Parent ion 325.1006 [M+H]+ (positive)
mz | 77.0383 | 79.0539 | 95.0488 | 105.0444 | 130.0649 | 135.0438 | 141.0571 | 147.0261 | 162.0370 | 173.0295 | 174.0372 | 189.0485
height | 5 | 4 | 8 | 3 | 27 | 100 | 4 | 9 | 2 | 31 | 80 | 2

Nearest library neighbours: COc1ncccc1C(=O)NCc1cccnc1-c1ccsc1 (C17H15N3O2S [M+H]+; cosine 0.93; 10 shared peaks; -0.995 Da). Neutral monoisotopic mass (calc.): 324.0932. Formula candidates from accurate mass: C18H16N2O2S (+0.2 ppm), C10H17F5N2O2S (+0.7 ppm), C8H20ClF2N4O3P (+1.1 ppm), C7H16ClF3N6O3 (+2.7 ppm); 38 CHNOPSFCl formulas within 5 ppm. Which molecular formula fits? C18H16N2O2S. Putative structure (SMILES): COc1ccccc1C(=O)NCc1cccnc1-c1cccs1. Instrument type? Orbitrap ID-X. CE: 60% (normalized).
